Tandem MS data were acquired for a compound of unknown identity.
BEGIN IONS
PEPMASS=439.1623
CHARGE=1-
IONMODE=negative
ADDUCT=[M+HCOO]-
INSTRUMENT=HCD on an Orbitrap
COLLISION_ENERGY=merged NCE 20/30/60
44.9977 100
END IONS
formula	C21H22N4O4
smiles	c1cc(C(=O)N2CCC3(CC2)CC(O)c2nn(C)cc2O3)ccc1-c1cnco1
